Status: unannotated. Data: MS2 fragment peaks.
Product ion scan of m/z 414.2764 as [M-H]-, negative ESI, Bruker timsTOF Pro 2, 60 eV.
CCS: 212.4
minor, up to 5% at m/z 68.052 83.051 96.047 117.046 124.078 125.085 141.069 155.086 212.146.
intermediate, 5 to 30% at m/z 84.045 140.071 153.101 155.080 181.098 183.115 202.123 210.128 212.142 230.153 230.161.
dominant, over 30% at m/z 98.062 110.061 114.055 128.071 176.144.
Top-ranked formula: C24H37N3O3. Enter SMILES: CC(C)c1cccc(C(C)C)c1NC(=O)CCN1CCN(C(=O)C2CCCO2)CC1.
